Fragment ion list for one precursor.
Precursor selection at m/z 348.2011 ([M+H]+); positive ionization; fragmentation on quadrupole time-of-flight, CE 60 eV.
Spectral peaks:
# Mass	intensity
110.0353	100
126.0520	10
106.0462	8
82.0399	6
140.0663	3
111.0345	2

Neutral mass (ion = [M+H]+): 348.2011 - 1.0073 = 347.1938 Da.
My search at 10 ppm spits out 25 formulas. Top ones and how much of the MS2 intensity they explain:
C15H24F3N5O +1.5 ppm, 100%
C17H30FNO3S +2.2 ppm, 100%
C11H26N9O2P -2.5 ppm, 94%
C14H26FN5O4 -8.8 ppm, 94%
C13H26FN7OS +10.0 ppm, 100%
Rather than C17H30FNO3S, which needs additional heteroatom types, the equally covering C15H24F3N5O is selected (+1.5 ppm, RDBE 5).
Breaking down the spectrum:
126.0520 C4H7F3N+, loss of C11H18N4O
110.0353 C4H4N3O+, loss of C11H21F3N2
106.0462 C4H6F2N+, loss of C11H19FN4O
82.0399 C3H4N3+, loss of C12H21F3N2O
Annotated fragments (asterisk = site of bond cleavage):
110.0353 *C(=O)Nc1cnn(*)c1
82.0399 *Nc1cnn(*)c1
Record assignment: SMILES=CC(C)Cn1cc(NC(=O)N2CCN(CC(F)(F)F)C(C)C2)cn1; formula=C15H24F3N5O
